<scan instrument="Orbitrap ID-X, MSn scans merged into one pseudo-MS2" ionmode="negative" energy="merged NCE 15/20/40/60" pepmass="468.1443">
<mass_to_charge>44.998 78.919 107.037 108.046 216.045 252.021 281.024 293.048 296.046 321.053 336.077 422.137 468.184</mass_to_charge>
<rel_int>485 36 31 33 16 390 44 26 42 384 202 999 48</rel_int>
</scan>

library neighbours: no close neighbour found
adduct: [M+HCOO]-
candidate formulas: C22H22ClN5O2 (-0.2 ppm), C25H23F2NOS (-1.8 ppm), C11H24ClF2N7O6 (+3.9 ppm); 88 CHNOPSFCl formulas within 5 ppm
formula: C22H22ClN5O2
precursor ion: C23H23ClN5O4-
class: Benzodiazepines / 1,4-benzodiazepines
groups: amide; methoxy; benzene ring; aryl chloride
smiles: CCNC(=O)CC1N=C(c2ccc(Cl)cc2)c2cc(OC)ccc2-n2c(C)nnc21
